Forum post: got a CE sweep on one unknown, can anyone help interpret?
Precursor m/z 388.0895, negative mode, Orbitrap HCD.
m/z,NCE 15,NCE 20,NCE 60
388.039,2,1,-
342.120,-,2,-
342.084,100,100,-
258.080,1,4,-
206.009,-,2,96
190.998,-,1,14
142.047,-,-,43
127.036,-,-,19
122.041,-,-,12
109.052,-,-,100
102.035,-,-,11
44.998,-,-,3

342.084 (C13H14F2N5O2S-) rules the low-energy spectrum, and 109.052 (C4H5N4-) rules the high-energy one.
adduct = [M+HCOO]-
formula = C13H15F2N5O2S
smiles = O=S(=O)(c1cccc(C(F)F)c1)N1CCN(c2ncn[nH]2)CC1
